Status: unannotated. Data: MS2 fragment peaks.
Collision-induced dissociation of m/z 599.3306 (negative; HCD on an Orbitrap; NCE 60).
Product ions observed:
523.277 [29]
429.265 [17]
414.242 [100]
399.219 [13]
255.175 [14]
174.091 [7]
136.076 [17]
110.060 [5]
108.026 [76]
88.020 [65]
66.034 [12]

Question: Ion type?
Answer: [M+HCOO]-
Question: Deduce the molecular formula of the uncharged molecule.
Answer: C33H44F2N2O3
Question: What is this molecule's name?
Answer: Omaveloxolone
Question: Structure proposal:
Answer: CC1(C)CCC2(NC(=O)C(C)(F)F)CCC3(C)C(C(=O)C=C4C5(C)C=C(C#N)C(=O)C(C)(C)C5CCC43C)C2C1
